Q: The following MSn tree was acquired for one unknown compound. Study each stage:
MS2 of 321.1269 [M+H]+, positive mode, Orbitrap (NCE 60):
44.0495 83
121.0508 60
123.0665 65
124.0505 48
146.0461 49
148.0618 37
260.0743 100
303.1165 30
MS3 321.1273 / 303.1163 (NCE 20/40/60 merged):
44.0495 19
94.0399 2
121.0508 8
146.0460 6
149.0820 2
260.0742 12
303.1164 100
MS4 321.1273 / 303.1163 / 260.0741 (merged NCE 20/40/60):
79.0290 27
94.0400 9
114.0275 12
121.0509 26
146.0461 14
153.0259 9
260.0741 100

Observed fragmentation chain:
C14H15F2N6O+, minus H2O gives C14H13F2N6+, minus C2H5N gives C12H8F2N5+
Q: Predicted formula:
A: C14H14F2N6O
Q: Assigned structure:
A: Cn1ncc2c(NCCO)nc(Nc3ccc(F)c(F)c3)nc21
Q: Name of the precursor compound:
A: 2-((6-((3,4-difluorophenyl)amino)-1-methyl-1H-pyrazolo[3,4-d]pyrimidin-4-yl)amino)ethanol
